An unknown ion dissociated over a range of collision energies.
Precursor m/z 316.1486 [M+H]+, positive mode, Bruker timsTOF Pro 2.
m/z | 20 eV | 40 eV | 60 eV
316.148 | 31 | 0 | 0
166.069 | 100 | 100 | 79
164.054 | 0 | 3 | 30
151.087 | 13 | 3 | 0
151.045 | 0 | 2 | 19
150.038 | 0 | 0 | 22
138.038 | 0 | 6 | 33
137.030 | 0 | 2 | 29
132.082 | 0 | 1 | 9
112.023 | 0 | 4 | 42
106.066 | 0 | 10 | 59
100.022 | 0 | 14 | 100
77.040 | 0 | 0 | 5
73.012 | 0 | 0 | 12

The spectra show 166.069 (C9H12NS+) as the strongest signal at low energy, with 100.022 (C4H6NS+) taking its place at high energy.
1. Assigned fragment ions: 166.069 C9H12NS+, 164.054 C9H10NS+, 151.087 C8H11N2O+, 151.045 C8H9NS+, 150.038 C8H8NS+, 138.038 C7H8NS+, 137.030 C7H7NS+, 112.023 C5H6NS+
2. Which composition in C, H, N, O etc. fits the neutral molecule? C17H21N3OS
3. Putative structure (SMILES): Cc1csc(C2(NC(=O)CCc3ccncc3)CCCC2)n1
